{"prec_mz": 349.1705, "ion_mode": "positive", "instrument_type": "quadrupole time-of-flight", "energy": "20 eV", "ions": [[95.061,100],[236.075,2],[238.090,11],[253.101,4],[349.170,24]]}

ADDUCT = [M+H]+
NEUTRAL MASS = 348.1620
PRECURSOR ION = C17H25N4O2S+
FRAGMENTS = 253.101 C12H17N2O2S+, 238.090 C12H16NO2S+, 95.061 C5H7N2+
FORMULA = C17H24N4O2S
RDBE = 8
GROUPS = secondary amine, sulfonamide, benzene ring, piperidine, pyrazole
SMILES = Cn1nccc1CNCC1CCN(S(=O)(=O)c2ccccc2)CC1
